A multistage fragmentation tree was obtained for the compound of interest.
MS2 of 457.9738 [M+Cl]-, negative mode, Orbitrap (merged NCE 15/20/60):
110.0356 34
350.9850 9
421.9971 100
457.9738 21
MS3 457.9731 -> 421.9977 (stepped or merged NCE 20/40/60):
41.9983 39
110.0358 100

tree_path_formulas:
C17H12Cl4N5O2- -(ClH)-> C17H11Cl3N5O2-
formula: C17H12Cl3N5O2
class: Benzophenones
smiles: NC(=O)c1nnn(Cc2cc(Cl)c(C(=O)c3ccc(Cl)cc3)c(Cl)c2)c1N
name: Carboxyamidotriazole
